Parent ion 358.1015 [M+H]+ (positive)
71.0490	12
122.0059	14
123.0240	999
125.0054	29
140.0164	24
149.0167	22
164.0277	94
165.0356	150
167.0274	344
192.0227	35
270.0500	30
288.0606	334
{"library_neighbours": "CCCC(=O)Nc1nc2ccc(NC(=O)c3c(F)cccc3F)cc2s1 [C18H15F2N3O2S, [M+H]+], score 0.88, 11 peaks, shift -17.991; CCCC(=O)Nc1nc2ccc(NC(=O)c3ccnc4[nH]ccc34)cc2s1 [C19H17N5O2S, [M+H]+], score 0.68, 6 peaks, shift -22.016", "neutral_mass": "357.0947", "formula": "C18H16FN3O2S", "precursor_ion": "C18H17FN3O2S+", "groups": "amide; benzene ring; thiazole; aryl fluoride", "smiles": "CCCC(=O)Nc1nc2ccc(NC(=O)c3ccccc3F)cc2s1", "name": "N-[2-(butyrylamino)-1,3-benzothiazol-6-yl]-2-fluorobenzamide", "instrument": "Orbitrap ID-X", "collision_energy": "NCE 60"}
